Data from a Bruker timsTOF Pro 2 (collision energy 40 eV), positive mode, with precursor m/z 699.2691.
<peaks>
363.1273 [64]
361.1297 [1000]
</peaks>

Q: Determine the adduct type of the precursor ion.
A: [2M+Na]+
Q: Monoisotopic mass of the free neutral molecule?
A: 338.1397
Q: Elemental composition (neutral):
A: C17H23ClN2O3
